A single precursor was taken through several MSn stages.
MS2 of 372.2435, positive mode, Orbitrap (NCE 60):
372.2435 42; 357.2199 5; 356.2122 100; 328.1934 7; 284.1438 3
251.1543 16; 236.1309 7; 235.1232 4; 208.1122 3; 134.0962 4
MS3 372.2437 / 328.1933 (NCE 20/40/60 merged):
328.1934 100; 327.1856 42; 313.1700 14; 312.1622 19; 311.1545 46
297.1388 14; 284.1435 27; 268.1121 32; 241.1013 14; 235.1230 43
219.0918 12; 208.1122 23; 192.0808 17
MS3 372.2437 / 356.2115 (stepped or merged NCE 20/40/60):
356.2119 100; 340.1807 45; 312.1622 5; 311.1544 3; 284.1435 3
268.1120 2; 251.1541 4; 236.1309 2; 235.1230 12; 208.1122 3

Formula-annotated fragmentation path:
C25H30N3+, minus C2H6N gives C23H24N2+
C25H30N3+, minus CH4 gives C24H26N3+
Adduct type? [M]+. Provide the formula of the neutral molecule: C25H30N3+. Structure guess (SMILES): c1cc(N(C)C)ccc1C(=C1C=CC(=[N+](C)C)C=C1)c1ccc(N(C)C)cc1. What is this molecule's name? Gentian violet cation.
